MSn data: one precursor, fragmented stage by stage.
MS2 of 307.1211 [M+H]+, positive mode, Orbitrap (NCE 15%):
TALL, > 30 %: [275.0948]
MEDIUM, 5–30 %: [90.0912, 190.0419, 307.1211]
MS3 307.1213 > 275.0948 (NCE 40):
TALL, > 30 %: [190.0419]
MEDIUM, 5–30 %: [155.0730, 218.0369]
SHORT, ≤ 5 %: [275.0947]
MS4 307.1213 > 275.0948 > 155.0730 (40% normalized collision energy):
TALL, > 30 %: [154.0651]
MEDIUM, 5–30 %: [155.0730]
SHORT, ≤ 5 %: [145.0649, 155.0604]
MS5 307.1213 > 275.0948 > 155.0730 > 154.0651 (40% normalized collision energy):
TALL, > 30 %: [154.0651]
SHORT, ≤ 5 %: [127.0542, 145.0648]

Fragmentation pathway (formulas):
C16H20ClN2O2+ -(CH4O)-> C15H16ClN2O+ -(C4H7ClNO)-> C11H9N+ -(H)-> C11H8N+
formula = C16H19ClN2O2
smiles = COCCCNC(=O)Cc1cccn1-c1cccc(Cl)c1
